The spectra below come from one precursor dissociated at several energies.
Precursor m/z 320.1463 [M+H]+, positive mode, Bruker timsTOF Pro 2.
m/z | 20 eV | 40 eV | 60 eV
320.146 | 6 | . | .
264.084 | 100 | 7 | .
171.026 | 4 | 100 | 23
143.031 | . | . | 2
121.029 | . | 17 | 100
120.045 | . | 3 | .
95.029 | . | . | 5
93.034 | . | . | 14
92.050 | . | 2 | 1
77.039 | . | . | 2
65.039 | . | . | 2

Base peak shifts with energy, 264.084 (C14H12F2NO2+) first, then 121.029 (C7H5O2+) at the top of the ramp.
What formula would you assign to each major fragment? 264.084 C14H12F2NO2+, 171.026 C8H5F2O2+, 121.029 C7H5O2+, 93.034 C6H5O+
What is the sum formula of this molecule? C18H19F2NO2
Tentative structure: CC(C)(C)c1ccccc1NC(=O)c1ccc(OC(F)F)cc1
